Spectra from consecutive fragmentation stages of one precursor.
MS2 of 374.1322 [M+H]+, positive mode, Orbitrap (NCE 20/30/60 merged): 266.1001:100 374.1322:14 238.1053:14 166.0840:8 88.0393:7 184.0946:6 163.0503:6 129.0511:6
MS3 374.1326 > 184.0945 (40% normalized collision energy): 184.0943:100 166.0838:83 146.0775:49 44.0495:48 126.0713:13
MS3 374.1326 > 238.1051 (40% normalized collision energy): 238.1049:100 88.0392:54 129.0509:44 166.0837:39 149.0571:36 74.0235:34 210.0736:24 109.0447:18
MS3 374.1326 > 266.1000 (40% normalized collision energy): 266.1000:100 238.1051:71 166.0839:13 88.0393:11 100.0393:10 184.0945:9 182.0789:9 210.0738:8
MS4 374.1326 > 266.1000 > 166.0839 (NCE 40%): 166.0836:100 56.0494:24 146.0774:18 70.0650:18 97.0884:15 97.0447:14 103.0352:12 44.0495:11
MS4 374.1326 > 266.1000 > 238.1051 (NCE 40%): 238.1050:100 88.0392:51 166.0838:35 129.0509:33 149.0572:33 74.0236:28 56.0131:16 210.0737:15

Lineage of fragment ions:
C16H19F3N3O4+ -(C9H6N2O3)-> C7H13F3NO+
C16H19F3N3O4+ -(C6H4N2O2)-> C10H15F3NO2+
Question: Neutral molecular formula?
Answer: C16H18F3N3O4
Question: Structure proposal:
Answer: C(F)(F)(F)C1(O)CCCN(C(=O)CCc2nc(-c3ccoc3)no2)CC1
